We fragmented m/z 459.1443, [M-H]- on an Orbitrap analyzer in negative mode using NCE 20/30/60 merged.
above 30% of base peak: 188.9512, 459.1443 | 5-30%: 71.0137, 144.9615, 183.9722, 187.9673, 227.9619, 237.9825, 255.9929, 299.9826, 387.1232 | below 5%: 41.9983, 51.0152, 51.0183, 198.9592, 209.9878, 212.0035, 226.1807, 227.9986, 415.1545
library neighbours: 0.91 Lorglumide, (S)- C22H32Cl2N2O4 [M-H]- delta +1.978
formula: C21H30Cl2N2O5
fragments: 387.1232 C18H25Cl2N2O3-, 299.9826 C12H8Cl2NO4-, 255.9929 C11H8Cl2NO2-, 183.9722 C8H4Cl2N-, 144.9615 C6H3Cl2-
diagnostic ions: 41.9983 = cyanate
class: Organic acids and derivatives > Carboxylic acids and derivatives > Amino acids, peptides, and analogues
name: Loxiglumide
smiles: CCCCCN(CCCOC)C(=O)C(CCC(=O)O)NC(=O)c1ccc(Cl)c(Cl)c1
